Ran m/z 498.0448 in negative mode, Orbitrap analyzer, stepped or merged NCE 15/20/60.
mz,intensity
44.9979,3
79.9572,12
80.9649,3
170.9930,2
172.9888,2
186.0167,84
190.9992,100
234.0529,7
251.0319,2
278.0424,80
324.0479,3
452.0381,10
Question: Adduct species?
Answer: [M+HCOO]-
Question: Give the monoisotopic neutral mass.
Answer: 453.0469
Question: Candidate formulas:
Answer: C18H13F6NO4S (-0.8 ppm), C20H13FN5O3PS (+1.2 ppm), C13H17ClFN7O4S2 (+2.2 ppm), C13H23Cl2F5NO2PS (-4.1 ppm); 183 CHNOPSFCl formulas within 5 ppm
Question: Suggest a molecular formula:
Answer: C18H13F6NO4S
Question: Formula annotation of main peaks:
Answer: 452.0381 C18H12F6NO4S-; 234.0529 C13H7F3N-; 190.9992 C4H6F3O3S-; 186.0167 C8H3F3NO-; 79.9572 O3S-
Question: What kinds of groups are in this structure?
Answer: nitrile, benzene ring, trifluoromethyl
Question: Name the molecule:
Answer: BAY 59-3074
Question: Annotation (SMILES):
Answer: N#Cc1c(Oc2cccc(OS(=O)(=O)CCCC(F)(F)F)c2)cccc1C(F)(F)F
